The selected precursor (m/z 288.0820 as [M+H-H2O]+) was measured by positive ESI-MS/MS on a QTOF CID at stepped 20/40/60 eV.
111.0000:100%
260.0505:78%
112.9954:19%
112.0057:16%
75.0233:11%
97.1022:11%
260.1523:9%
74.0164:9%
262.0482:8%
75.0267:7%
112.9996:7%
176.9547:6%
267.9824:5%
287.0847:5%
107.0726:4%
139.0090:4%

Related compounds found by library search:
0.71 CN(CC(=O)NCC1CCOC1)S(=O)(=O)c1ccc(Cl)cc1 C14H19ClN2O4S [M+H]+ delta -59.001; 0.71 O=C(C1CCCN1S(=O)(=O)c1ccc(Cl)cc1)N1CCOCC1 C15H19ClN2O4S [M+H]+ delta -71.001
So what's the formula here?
C13H20ClNO3S
Fragmentation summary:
260.0505 C11H15ClNO2S+; 111.0000 C6H4Cl+; 97.1022 C7H13+; 75.0233 C6H3+; 74.0164 C6H2+
Which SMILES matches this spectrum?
O=S(=O)(NC(CCO)C(C)(C)C)c1cccc(Cl)c1
Proper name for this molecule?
3-chloro-N-(1-hydroxy-4,4-dimethylpentan-3-yl)benzene-1-sulfonamide
